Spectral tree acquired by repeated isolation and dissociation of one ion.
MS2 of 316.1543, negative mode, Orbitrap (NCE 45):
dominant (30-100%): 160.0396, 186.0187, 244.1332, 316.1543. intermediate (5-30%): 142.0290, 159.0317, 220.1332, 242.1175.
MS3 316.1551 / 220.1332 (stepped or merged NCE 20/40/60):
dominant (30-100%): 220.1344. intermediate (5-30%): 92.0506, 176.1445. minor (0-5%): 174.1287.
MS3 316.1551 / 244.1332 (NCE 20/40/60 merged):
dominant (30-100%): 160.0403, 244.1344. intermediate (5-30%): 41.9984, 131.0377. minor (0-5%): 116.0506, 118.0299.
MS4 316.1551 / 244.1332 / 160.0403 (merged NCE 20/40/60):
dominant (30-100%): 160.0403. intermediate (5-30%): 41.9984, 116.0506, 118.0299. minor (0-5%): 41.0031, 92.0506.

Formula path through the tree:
C18H22NO4-, minus C3H4O2 gives C15H18NO2-, minus C6H12 gives C9H6NO2-
adduct: [M-H]-
formula: C18H23NO4
smiles: CCCCCCn1c(=O)c(C(=O)OCC)c(O)c2ccccc21
name: Ethyl 1-hexyl-4-hydroxy-2-oxo-1,2-dihydro-3-quinolinecarboxylate
